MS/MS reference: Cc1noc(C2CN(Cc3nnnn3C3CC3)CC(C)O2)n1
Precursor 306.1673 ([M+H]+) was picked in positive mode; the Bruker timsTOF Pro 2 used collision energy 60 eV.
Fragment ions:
strong (>30%): 83.0245 112.0765
medium (5-30%): 69.0456 84.0452 84.0813 111.0562 196.1089
weak (<5%): 82.0660 98.0606
